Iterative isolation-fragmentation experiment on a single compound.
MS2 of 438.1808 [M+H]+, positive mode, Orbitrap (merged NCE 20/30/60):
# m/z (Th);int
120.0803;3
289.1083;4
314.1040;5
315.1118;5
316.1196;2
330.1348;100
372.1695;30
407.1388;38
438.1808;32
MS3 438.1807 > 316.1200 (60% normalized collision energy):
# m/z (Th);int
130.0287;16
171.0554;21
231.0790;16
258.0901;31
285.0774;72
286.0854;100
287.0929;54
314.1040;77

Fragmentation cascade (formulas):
C22H25ClN7O+ -(C4H11ClN2)-> C18H14N5O+
{"formula": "C22H24ClN7O", "smiles": "CNC(=O)c1ccccc1Nc1nc(Nc2ccc(N3CCNCC3)cc2)ncc1Cl"}
